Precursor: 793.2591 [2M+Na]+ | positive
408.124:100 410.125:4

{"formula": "C21H23NO4S", "instrument": "Bruker timsTOF Pro 2", "collision_energy": "20/40/60 eV combined", "ccs": "260.0"}
